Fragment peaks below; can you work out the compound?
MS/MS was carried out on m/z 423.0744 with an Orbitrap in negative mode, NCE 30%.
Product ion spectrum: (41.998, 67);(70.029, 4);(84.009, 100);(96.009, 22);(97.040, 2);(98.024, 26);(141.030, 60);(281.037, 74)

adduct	[M-H]-
neutral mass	424.0817
precursor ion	C18H14F3N4O3S-
fragments	281.037 C13H8F3N2S-, 98.024 C4H4NO2-, 96.009 C4H2NO2-, 84.009 C3H2NO2-, 70.029 C3H4NO-, 41.998 CNO-
diagnostic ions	41.998 = cyanate
formula	C18H15F3N4O3S
rdbe	12
groups	amide, carbamate, benzene ring, thiophene, pyrazole, trifluoromethyl
smiles	Cc1nn(-c2cccc(C(F)(F)F)c2)c2sc(C(=O)NCC3CNC(=O)O3)cc12
